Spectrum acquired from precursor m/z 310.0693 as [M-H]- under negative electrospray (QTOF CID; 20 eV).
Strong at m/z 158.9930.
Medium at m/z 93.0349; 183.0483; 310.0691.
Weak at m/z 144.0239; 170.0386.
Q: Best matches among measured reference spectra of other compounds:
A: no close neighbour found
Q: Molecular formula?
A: C13H17N3O2S2
Q: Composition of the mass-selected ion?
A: C13H16N3O2S2-
Q: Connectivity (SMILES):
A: c1(NCC)nnc(SCC(O)COc2ccccc2)s1
